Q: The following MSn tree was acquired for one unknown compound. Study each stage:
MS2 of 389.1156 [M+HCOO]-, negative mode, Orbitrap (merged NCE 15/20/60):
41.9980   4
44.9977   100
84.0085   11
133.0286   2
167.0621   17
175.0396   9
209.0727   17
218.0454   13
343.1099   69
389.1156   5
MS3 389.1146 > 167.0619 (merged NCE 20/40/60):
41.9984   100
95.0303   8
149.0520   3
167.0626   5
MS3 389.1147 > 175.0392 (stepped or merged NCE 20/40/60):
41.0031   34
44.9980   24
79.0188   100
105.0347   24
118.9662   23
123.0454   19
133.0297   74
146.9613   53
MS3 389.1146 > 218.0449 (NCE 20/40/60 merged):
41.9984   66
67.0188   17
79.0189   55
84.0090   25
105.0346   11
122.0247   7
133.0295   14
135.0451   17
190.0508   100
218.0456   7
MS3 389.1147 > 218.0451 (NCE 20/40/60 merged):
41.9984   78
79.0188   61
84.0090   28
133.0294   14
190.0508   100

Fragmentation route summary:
C19H18FN2O6- -(C9H11FN2O3)-> C10H7O3-
C19H18FN2O6- -(C8H10FNO2)-> C11H8NO4-
C19H18FN2O6- -(C8H10FNO2)-> C11H8NO4-
Formula: C18H17FN2O4
Smiles: O=C(NCc1ccc(F)cc1)NCC(O)c1ccc(-c2ccco2)o1
